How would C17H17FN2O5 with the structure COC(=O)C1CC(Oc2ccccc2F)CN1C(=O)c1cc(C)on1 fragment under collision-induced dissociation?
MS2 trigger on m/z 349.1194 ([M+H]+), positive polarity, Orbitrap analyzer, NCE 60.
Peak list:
m/z          int          ion
43.018       27           C2H3O+
68.013       8            C3H2NO+
68.049       16           C4H6N+
110.023      100          C5H4NO2+
180.082      5            C10H11FNO+
